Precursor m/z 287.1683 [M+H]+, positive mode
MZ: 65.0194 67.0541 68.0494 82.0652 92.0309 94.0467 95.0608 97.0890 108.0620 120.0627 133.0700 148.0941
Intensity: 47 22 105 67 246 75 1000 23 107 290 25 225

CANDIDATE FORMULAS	C13H20F2N4O (+1.8 ppm), C11H25F2N2O2P (-4.0 ppm), C13H23FN4S (-6.0 ppm); 11 CHNOPSFCl formulas within 10 ppm
FORMULA	C13H20F2N4O
SMILES	Cn1cnc(CNC(=O)C2CCCN(CC(F)F)C2)c1
INSTRUMENT	Bruker timsTOF Pro 2
COLLISION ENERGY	60 eV
CCS	163.6
